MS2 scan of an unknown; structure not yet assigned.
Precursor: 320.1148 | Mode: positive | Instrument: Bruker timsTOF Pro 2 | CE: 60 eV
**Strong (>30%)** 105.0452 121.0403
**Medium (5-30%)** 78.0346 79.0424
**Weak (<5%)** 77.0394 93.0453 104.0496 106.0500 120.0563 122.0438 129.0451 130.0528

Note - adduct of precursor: [M+H]+. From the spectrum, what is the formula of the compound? C17H13N5O2. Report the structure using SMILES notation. Cc1noc2nc(C3CC3)cc(-c3nc(-c4ccncc4)no3)c12. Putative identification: 4-(5-{6-cyclopropyl-3-methyl-[1,2]oxazolo[5,4-b]pyridin-4-yl}-1,2,4-oxadiazol-3-yl)pyridine.
